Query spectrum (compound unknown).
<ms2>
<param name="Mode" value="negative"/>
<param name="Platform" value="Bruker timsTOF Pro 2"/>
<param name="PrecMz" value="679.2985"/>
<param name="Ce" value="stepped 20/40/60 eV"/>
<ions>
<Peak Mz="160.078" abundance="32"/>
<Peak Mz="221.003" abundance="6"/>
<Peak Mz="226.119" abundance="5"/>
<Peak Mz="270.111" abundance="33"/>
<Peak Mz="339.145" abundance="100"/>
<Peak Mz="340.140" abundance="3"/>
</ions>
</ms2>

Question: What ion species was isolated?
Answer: [2M-H]-
Question: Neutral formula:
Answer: C18H20N4O3
Question: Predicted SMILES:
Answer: O=C(NC1CC(C(=O)O)CC1n1ccnn1)c1ccc(C2CC2)cc1
